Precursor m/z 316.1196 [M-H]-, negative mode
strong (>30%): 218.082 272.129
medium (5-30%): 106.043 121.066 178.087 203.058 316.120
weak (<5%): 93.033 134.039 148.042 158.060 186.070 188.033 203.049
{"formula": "C17H19NO5", "fragments": "272.129 C16H18NO3-; 121.066 C8H9O-; 106.043 C7H6O-", "groups": "carboxylic acid, amide, methoxy, benzene ring, furan", "smiles": "COc1ccc(C(=O)N(C)Cc2cc(C(=O)O)c(C)o2)c(C)c1", "instrument": "Bruker timsTOF Pro 2", "collision_energy": "20/40/60 eV combined", "ccs": "187.4"}
